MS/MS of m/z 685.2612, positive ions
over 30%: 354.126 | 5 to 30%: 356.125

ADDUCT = [2M+Na]+
FORMULA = C17H21N3O2S
INSTRUMENT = Bruker timsTOF Pro 2
COLLISION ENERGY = 40 eV
CCS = 265.5
